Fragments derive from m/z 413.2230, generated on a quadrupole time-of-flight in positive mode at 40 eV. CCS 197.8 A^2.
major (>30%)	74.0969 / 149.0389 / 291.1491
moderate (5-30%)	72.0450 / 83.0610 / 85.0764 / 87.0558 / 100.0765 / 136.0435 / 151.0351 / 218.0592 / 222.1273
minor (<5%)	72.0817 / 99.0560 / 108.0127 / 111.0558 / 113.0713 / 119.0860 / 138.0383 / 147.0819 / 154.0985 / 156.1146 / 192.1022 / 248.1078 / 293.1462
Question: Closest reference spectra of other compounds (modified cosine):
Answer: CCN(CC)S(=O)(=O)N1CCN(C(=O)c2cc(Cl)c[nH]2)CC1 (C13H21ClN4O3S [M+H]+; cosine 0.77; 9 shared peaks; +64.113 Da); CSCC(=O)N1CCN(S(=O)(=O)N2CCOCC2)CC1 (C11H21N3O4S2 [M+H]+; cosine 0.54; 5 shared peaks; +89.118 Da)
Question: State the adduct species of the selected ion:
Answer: [M+H]+
Question: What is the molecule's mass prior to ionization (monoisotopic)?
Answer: 412.2144
Question: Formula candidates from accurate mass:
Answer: C15H31F2N6O3P (-1.5 ppm), C16H31ClF2N6O2 (-1.9 ppm), C17H35ClFN4O2P (-3.1 ppm), C19H32N4O4S (+3.1 ppm), C17H34FN2O6P (+4.5 ppm); 84 CHNOPSFCl formulas within 10 ppm
Question: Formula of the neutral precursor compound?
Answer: C19H32N4O4S
Question: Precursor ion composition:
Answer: C19H33N4O4S+
Question: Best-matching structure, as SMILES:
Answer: CCN(CC)S(=O)(=O)N1CCN(C(=O)NCCOc2ccc(C)cc2C)CC1
Question: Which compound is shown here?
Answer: 4-(diethylsulfamoyl)-N-[2-(2,4-dimethylphenoxy)ethyl]piperazine-1-carboxamide
